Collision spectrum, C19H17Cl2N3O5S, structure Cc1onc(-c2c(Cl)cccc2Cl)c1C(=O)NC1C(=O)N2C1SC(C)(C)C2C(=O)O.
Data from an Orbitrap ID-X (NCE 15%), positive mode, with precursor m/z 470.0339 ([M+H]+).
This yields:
# large (> 30 %)
160.0427 [C6H10NO2S+]
# medium (5–30 %)
310.9999
# small (≤ 5 %)
114.0371 [C5H8NS+]
